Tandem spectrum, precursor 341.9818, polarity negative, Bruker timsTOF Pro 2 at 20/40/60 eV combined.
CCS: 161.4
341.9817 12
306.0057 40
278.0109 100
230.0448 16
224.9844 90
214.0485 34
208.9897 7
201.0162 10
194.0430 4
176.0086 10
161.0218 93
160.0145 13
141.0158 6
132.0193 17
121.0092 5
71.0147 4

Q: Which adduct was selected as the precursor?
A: [M-H]-
Q: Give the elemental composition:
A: C11H9ClF3NO4S
Q: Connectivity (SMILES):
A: O=C(O)C1CCN1S(=O)(=O)c1cc(C(F)(F)F)ccc1Cl
Q: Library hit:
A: 1-[2-chloro-5-(trifluoromethyl)benzenesulfonyl]azetidine-2-carboxylic acid
